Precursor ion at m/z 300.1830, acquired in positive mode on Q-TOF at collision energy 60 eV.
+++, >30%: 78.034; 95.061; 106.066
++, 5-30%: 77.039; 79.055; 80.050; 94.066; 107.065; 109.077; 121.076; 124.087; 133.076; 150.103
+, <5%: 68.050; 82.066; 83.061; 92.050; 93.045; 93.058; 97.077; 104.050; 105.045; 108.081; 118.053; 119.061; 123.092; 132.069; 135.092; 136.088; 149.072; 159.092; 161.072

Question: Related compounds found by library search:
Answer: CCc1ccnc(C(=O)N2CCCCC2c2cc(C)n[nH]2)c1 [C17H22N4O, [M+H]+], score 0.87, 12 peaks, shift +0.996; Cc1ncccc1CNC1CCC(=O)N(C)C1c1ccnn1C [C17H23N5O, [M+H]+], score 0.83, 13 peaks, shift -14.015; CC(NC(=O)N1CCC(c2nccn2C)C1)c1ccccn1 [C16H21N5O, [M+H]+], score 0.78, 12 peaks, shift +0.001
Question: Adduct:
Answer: [M+H]+
Question: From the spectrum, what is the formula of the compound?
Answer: C16H21N5O
Question: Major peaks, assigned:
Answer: 133.076 C8H9N2+; 106.066 C7H8N+; 95.061 C5H7N2+; 80.050 C5H6N+; 78.034 C5H4N+
Question: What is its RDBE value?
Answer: 9
Question: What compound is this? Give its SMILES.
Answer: CC(c1ccccn1)N1CC(C(N)=O)C(c2cnn(C)c2)C1
Question: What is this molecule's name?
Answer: (3R,4S)-4-(1-methyl-1H-pyrazol-4-yl)-1-[1-(pyridin-2-yl)ethyl]pyrrolidine-3-carboxamide
